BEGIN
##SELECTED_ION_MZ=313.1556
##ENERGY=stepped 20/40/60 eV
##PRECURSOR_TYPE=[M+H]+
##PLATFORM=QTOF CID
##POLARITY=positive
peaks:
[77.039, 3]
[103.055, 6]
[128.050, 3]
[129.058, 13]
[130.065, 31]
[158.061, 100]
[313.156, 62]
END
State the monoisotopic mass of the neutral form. 312.1474
Deduce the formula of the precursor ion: C18H21N2O3+
Annotated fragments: 158.061 C10H8NO+; 130.065 C9H8N+; 129.058 C9H7N+; 128.050 C9H6N+; 77.039 C6H5+
Annotation, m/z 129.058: C9H7N+
What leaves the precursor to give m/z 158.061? C8H13NO2
Diagnostic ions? 77.039 = phenyl
Molecular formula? C18H20N2O3
What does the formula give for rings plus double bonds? 10
Groups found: ester; amide; benzene ring; pyridine; piperidine
In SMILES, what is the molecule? CCOC(=O)C1CCN(C(=O)c2cccc3ncccc23)CC1
